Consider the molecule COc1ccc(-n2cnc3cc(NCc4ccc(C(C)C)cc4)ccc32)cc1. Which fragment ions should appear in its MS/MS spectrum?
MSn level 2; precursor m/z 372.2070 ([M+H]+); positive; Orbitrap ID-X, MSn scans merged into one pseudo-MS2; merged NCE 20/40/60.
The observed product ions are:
51.0230 = 4
52.0308 = 4
79.0417 = 7
105.0448 = 8
105.0699 = 17
115.0543 = 5
132.0559 = 3
133.0522 = 4
133.1011 = 10
168.0684 = 4
169.0762 = 16
195.0793 = 4
196.0871 = 34
197.0712 = 4
208.0873 = 5
212.0947 = 19
224.0822 = 36
238.0980 = 6
239.1057 = 100
372.2072 = 23
